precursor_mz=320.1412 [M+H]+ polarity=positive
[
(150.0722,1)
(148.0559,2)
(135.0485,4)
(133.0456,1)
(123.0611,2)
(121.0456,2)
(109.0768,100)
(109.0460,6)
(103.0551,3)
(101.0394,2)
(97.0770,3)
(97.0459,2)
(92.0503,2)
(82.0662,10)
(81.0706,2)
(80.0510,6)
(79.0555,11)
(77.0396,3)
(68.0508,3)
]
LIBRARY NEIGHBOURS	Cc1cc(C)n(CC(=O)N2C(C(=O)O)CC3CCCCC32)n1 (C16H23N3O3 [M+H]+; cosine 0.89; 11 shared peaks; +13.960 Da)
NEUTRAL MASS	319.1332
FORMULA	C16H18FN3O3
DIAGNOSTIC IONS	109.0460 = fluorobenzyl
SMILES	Cc1cc(C)n(CC(=O)NC(Cc2ccc(F)cc2)C(=O)O)n1
INSTRUMENT	Bruker timsTOF Pro 2
COLLISION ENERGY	60 eV
CCS	172.1
